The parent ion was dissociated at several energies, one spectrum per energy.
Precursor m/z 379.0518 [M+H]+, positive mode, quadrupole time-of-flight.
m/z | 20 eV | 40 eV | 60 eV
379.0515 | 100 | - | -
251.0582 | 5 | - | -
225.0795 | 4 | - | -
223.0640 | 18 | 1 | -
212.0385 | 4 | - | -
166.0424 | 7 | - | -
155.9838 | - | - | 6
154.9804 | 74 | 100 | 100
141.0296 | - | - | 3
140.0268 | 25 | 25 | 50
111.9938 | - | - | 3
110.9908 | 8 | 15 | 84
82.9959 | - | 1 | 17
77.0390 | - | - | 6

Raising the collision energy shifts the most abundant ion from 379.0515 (C17H16ClN2O4S+) to 154.9804 (C6H3O3S+).
1. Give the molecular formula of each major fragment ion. 223.0640 C11H12ClN2O+; 154.9804 C6H3O3S+; 140.0268 C7H7ClN+; 110.9908 C5H3OS+; 82.9959 C4H3S+
2. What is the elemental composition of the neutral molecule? C17H15ClN2O4S
3. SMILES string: CN(C(=O)c1ccc(C(=O)O)s1)C1CCN(c2ccccc2Cl)C1=O
